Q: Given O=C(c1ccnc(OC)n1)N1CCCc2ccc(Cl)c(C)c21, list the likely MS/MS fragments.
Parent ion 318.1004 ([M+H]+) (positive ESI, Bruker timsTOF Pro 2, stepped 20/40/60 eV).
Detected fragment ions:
82.030 2
109.041 28
111.056 4
127.051 4
144.082 5
145.089 6
146.097 3
176.027 2
180.022 4
180.059 13
181.067 14
195.082 4
208.053 3
282.125 12
290.106 5
318.101 100
